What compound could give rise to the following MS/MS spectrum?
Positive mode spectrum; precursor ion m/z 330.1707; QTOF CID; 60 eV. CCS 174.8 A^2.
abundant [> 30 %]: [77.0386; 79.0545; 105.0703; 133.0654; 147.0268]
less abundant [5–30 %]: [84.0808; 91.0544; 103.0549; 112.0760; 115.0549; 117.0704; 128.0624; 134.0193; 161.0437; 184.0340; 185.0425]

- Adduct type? [M+H]+
- Neutral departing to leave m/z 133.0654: C10H15NO3
- Are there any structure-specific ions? 91.0544 = benzyl/tropylium, 77.0386 = phenyl
- Elemental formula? C19H23NO4
- Substructure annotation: carboxylic acid, amide, benzene ring, pyrrolidine
- Give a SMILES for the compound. O=C(O)C1CC2CCCCC2N1C(=O)C1OCCc2ccccc21
